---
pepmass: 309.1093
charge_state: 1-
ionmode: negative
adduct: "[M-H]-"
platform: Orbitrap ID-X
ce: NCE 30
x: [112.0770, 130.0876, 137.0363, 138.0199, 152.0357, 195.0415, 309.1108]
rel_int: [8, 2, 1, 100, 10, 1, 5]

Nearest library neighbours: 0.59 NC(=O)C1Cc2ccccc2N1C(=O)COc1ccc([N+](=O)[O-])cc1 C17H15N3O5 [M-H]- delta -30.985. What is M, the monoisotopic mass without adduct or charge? 310.1165. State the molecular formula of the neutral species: C14H18N2O6. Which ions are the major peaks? 152.0357 C7H6NO3-; 138.0199 C6H4NO3-; 112.0770 C6H10NO-. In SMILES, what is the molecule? CC(C)(CCC(=O)O)NC(=O)COc1ccc([N+](=O)[O-])cc1.
